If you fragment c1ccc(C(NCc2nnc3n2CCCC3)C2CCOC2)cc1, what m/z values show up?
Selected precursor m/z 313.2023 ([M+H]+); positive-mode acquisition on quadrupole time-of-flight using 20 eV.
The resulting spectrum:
313.2028  100 (C18H25N4O+)
165.1143  10 (C8H13N4+)
153.1140  72 (C7H13N4+)
143.0861  17 (C11H11+)
136.0877  8 (C7H10N3+)
124.0875  20 (C6H10N3+)
120.0816  2 (C8H10N+)
117.0705  2 (C9H9+)
91.0552  3 (C7H7+)
